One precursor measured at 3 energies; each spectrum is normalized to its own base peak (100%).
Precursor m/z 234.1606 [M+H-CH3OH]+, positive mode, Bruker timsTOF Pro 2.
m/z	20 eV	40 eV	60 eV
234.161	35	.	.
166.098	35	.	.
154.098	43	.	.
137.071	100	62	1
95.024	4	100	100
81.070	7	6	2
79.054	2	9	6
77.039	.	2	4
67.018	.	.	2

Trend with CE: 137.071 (C7H9N2O+) dominant early, 95.024 (C4H3N2O+) dominant late.
Fragments	166.098 C8H12N3O+, 154.098 C7H12N3O+, 137.071 C7H9N2O+, 95.024 C4H3N2O+
Formula	C14H23N3O2
Name	N-[2-(1-methoxycyclobutyl)ethyl]-1-(propan-2-yl)-1H-pyrazole-3-carboxamide
Smiles	COC1(CCNC(=O)c2ccn(C(C)C)n2)CCC1
